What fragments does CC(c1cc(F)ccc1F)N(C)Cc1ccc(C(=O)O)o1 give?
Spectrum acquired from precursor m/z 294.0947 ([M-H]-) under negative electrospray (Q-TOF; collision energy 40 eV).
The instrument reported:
- mz: 113.021 int: 1000
- mz: 141.052 int: 557
- mz: 200.051 int: 499
- mz: 136.076 int: 413
- mz: 210.070 int: 207
- mz: 93.014 int: 179
- mz: 161.074 int: 163
- mz: 279.066 int: 141
- mz: 204.084 int: 100
CCS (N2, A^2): 194.4
